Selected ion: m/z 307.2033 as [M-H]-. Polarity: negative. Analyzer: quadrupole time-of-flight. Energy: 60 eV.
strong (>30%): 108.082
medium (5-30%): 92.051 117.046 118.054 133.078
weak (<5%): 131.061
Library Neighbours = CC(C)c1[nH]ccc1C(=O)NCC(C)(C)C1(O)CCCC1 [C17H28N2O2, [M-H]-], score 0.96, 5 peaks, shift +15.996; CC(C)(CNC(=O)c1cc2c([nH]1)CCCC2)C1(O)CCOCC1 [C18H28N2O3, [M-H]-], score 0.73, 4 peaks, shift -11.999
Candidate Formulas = C14H29FN2O4 (-1.8 ppm), C17H28N2O3 (+1.9 ppm), C16H33ClO3 (-4.0 ppm), C12H29ClN6O (+4.7 ppm), C10H25FN8O2 (+6.9 ppm); 15 CHNOPSFCl formulas within 10 ppm
Formula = C17H28N2O3
Fragments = 133.078 C8H9N2-; 118.054 C7H6N2-; 117.046 C7H5N2-; 108.082 C7H10N-; 92.051 C6H6N-
Smiles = N(CC1(O)CC(OCC)C1(C)C)C(=O)c1cc[nH]c1C(C)C
